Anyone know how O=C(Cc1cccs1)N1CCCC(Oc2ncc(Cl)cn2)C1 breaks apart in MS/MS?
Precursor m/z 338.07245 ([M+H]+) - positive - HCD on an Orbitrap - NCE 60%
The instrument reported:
55.05394	2
56.04917	9
67.05383	3
84.08033	100
97.01022	18
110.05956	4
